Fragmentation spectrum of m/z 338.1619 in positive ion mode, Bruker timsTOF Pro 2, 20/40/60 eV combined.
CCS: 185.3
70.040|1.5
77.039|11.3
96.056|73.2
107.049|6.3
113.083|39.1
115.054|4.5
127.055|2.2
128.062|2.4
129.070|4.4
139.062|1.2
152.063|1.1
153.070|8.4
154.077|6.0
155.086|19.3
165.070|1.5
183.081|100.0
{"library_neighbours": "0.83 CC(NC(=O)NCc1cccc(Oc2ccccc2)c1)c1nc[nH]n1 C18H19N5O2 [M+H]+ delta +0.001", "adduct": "[M+H]+", "formula": "C18H19N5O2", "precursor_ion": "C18H20N5O2+", "smiles": "CC(NC(=O)NCc1ccc(Oc2ccccc2)cc1)c1nc[nH]n1", "name": "1-[(4-phenoxyphenyl)methyl]-3-[1-(1H-1,2,4-triazol-3-yl)ethyl]urea"}
